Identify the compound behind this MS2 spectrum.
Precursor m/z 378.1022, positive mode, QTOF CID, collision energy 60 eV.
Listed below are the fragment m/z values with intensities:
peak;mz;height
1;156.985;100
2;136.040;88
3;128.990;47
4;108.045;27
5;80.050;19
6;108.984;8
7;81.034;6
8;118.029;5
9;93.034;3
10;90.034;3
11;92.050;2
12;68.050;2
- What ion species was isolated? [M+H]+
- What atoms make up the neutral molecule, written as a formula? C18H17ClFN3O3
- Structural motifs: amide, benzene ring, pyridine, piperazine, aryl fluoride, aryl chloride
- In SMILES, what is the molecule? C(=O)(c1ccc(Cl)cc1F)N1CCN(C(=O)c2c[nH]c(=O)cc2C)CC1
